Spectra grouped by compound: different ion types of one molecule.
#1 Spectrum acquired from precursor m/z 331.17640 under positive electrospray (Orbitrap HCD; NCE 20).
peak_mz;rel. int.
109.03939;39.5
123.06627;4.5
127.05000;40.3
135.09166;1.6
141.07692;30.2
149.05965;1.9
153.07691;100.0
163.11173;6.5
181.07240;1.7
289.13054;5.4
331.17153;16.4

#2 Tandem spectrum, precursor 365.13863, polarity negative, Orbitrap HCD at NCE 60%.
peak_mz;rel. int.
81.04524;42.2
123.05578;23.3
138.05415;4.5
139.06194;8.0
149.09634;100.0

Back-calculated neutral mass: 330.1691 from 331.17640 as [M+H]+, 330.1692 from 365.13863 as [M+Cl]-.
1. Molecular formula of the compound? C17H22N4O3
2. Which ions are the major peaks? from the [M+Cl]- precursor, 139.06194 C5H7N4O-, 138.05415 C5H6N4O-, 81.04524 C4H5N2-
3. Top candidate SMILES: c1c(C)ccc(C(C)C)c1OCC(=O)NNC(=O)c1cc(C)[nH]n1
4. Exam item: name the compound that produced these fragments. N'-[(2-isopropyl-5-methylphenoxy)acetyl]-3-methyl-1H-pyrazole-5-carbohydrazide
